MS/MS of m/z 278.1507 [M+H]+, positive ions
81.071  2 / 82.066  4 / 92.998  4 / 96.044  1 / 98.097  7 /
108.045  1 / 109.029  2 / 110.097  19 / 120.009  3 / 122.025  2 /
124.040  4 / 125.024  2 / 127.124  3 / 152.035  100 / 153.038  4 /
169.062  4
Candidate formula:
C14H19N3O3
Note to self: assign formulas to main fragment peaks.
152.035 C7H6NO3+; 110.097 C7H12N+; 98.097 C6H12N+
Groups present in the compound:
amide; methoxy; secondary amine; pyridine; pyrrolidine
Candidate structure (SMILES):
COc1cc(=O)[nH]cc1C(=O)NC1CCNC12CCC2
Instrument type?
Bruker timsTOF Pro 2
Energy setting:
40 eV
Collision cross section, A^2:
167.1
